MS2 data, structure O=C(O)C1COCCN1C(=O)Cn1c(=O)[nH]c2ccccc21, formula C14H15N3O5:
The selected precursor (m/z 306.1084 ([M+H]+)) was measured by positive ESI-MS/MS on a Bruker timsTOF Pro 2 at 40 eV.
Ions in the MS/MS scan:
147.056 <100%>
119.061 <32%>
86.060 <7%>
